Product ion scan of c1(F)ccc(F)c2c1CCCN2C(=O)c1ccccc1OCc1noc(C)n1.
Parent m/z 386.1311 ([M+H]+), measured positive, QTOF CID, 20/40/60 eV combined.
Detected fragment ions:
strong (>30%): 121.0290 217.0618
medium (5-30%): 175.0508
weak (<5%): 93.0339 97.0402
CCS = 271.1
